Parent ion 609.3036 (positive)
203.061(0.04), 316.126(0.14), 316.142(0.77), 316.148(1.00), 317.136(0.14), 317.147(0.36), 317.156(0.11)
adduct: [2M+Na]+
neutral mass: 293.1562
formula: C15H23N3OS
fragments: 203.061 C9H12N2NaS+
smiles: Cc1csc(C2CCCCN2C(=O)CN(C)C2CC2)n1
instrument: Bruker timsTOF Pro 2
collision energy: stepped 20/40/60 eV
ccs: 244.7
